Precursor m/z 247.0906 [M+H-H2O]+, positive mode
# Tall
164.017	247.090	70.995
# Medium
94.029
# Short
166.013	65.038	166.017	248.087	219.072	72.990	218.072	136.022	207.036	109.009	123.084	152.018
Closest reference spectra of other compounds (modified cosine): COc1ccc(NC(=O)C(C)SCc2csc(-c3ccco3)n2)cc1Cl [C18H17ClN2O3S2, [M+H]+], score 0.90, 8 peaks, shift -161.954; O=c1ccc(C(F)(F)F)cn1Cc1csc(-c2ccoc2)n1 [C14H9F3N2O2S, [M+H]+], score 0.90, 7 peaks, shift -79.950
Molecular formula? C13H16N2O2S
Peak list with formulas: 164.017 C8H6NOS+, 65.038 C5H5+
Translate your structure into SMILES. OC1CCCN(Cc2csc(-c3ccco3)n2)C1
Substance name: 1-{[2-(furan-2-yl)-1,3-thiazol-4-yl]methyl}piperidin-3-ol
Instrument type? Bruker timsTOF Pro 2
Energy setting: stepped 20/40/60 eV
CCS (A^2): 153.3
